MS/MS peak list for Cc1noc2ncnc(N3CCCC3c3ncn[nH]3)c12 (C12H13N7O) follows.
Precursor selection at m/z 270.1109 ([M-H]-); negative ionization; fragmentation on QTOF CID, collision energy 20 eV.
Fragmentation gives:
Major, > 30 %: 108.057 [C5H6N3-] 149.047 [C6H5N4O-] 270.111 [C12H12N7O-]. Moderate, 5–30 %: 120.057 [C6H6N3-] 122.036 [C5H4N3O-]. Minor, ≤ 5 %: 106.041 [C5H4N3-].
CCS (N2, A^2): 158.9
